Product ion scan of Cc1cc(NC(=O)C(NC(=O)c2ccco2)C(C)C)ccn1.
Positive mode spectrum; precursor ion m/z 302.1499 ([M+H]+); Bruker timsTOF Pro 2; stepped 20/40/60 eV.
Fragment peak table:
109.0768[100%] C6H9N2+;95.0133[37%] C5H3O2+;302.1504[10%] C16H20N3O3+;166.0869[9%] C9H12NO2+
